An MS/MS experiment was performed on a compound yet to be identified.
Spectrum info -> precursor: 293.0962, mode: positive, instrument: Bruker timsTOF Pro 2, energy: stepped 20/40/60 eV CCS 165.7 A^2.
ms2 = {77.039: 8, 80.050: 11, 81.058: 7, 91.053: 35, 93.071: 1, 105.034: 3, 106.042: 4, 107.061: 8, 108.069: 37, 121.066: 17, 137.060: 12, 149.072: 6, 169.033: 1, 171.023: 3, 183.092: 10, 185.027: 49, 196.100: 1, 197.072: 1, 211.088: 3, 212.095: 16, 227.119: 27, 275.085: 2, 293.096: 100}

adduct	[M+H]+
neutral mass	292.0882
precursor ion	C14H17N2O3S+
fragments	185.027 C8H9O3S+, 108.069 C6H8N2+, 91.053 C7H7+
diagnostic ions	77.039 = phenyl
formula	C14H16N2O3S
rdbe	8
groups	methoxy; aniline nitrogen; sulfonamide; benzene ring; pyridine
smiles	COc1ccc(S(=O)(=O)Nc2ncccc2C)cc1C
